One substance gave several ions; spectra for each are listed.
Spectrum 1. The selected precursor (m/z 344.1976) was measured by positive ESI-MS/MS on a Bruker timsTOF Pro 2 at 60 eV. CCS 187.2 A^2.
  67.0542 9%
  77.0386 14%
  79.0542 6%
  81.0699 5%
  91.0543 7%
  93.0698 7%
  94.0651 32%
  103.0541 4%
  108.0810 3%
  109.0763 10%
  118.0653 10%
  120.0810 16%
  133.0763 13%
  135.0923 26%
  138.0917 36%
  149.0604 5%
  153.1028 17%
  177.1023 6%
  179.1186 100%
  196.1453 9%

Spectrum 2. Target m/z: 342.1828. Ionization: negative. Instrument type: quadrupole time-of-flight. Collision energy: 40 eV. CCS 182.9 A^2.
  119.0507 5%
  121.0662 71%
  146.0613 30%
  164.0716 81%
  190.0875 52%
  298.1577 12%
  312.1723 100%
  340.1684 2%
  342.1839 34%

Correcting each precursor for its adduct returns 343.1903 from 344.1976 as [M+H]+; 343.1901 from 342.1828 as [M-H]-.
Formula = C19H25N3O3
Fragments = from the [M-H]- precursor, 312.1723 C18H22N3O2-, 190.0875 C11H12NO2-, 164.0716 C9H10NO2-, 146.0613 C9H8NO-, 121.0662 C8H9O-
Smiles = Cc1cc(C)c(O)c(C(=O)NC2CCc3c(nc(C)n3CCO)C2)c1
